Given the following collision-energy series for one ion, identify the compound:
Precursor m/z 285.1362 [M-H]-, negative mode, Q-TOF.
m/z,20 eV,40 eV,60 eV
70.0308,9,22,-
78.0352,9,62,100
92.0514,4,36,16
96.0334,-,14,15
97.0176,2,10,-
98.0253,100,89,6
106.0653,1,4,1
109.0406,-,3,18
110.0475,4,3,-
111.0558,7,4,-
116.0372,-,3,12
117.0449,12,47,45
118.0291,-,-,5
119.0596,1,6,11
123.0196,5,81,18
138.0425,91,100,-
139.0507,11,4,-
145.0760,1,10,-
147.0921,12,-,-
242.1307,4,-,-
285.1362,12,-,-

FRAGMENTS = 147.0921 C9H11N2-, 145.0760 C9H9N2-, 139.0507 C6H7N2O2-, 138.0425 C6H6N2O2-, 123.0196 C5H3N2O2-, 119.0596 C7H7N2-, 117.0449 C7H5N2-, 116.0372 C7H4N2-
FORMULA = C15H18N4O2
SMILES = Cc1noc(C)c1NC(=O)N(Cc1cccnc1)C1CC1
